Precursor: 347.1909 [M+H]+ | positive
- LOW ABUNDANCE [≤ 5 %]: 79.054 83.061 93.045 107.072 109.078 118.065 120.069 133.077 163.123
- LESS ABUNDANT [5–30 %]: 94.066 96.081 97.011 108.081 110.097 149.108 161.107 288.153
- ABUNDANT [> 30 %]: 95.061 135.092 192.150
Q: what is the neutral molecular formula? C18H26N4OS
Which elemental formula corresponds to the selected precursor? C18H27N4OS+
Index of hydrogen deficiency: 8
What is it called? N-methyl-N-{[(2R,3S)-1-methyl-2-(1-methyl-1H-pyrazol-4-yl)piperidin-3-yl]methyl}-2-(thiophen-2-yl)acetamide
Structure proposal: CN(CC1CCCN(C)C1c1cnn(C)c1)C(=O)Cc1cccs1
Which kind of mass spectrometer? Bruker timsTOF Pro 2
Energy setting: 40 eV
CCS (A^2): 178.0
